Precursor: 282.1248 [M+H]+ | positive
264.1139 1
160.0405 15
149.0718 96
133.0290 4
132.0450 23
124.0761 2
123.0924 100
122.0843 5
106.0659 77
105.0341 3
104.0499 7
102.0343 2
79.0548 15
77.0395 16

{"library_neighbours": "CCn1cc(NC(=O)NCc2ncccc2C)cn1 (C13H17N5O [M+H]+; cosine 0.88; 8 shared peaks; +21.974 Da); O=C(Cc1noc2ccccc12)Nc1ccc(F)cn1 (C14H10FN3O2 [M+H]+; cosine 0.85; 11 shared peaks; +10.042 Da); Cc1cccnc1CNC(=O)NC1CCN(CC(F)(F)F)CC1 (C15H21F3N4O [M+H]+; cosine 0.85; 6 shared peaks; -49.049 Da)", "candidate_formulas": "C10H21Cl2N5 (+0.4 ppm), C16H15N3O2 (+3.9 ppm), C8H19N5O4S (+6.2 ppm); 22 CHNOPSFCl formulas within 10 ppm", "formula": "C16H15N3O2", "precursor_ion": "C16H16N3O2+", "fragments": "149.0718 C8H9N2O+; 123.0924 C7H11N2+; 106.0659 C7H8N+", "smiles": "Cc1cc(C)nc(NC(=O)Cc2noc3ccccc23)c1", "name": "2-(1,2-benzoxazol-3-yl)-N-(4,6-dimethylpyridin-2-yl)acetamide", "instrument": "Bruker timsTOF Pro 2", "collision_energy": "40 eV", "ccs": "165.5"}
